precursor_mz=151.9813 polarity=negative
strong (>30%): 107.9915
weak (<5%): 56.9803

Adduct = [M-H]-
Formula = C6H3NO2S
Precursor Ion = C6H2NO2S-
Fragments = 107.9915 C5H2NS-
Groups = carboxylic acid; nitrile; thiophene
Smiles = C(#N)c1csc(C(=O)O)c1
Name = 4-Cyanothiophene-2-carboxylic acid
Instrument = Orbitrap ID-X
Collision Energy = 20% (normalized)
